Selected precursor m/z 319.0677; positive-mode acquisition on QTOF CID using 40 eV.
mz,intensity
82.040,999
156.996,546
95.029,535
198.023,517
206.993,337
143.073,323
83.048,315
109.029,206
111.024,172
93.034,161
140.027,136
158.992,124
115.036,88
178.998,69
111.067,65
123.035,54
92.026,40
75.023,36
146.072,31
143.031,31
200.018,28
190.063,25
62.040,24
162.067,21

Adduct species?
[M+H]+
Which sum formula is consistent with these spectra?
C11H12F2N4O3S
Canonical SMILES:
CN(Cc1nnc[nH]1)S(=O)(=O)c1ccccc1OC(F)F
